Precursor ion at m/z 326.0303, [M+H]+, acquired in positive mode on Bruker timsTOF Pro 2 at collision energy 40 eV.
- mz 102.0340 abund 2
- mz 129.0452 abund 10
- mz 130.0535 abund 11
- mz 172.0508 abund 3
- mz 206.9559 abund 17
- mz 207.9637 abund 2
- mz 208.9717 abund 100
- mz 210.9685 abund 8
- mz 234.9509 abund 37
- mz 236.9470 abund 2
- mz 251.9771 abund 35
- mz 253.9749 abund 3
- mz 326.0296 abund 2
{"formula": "C13H13BrFN3O", "fragments": "251.9771 C9H7BrN3O+, 234.9509 C9H4BrN2O+, 129.0452 C8H5N2+", "groups": "amide, benzene ring, aryl bromide", "smiles": "c12cc(C(=O)NC(C)(C)CF)cc(Br)c1nccn2"}
